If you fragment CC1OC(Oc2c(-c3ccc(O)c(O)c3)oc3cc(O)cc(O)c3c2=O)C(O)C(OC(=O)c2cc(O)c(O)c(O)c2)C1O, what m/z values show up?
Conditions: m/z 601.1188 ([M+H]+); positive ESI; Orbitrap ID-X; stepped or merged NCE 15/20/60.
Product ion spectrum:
major (over 30%) at m/z 153.018 / 299.077.
moderate (5 to 30%) at m/z 143.034 / 249.112 / 281.066 / 303.051.
minor (up to 5%) at m/z 79.018 / 125.023 / 267.123 / 268.127.
